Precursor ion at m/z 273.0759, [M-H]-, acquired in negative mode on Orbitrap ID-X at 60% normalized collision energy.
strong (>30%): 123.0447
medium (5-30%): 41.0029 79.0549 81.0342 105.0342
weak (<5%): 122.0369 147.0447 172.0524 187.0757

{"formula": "C15H14O5", "smiles": "Cc1cc(O)cc(Oc2cc(C)c(C(=O)O)c(O)c2)c1", "name": "10-deoxygerfelin", "reported_from": "Aspergillus fumigatus"}
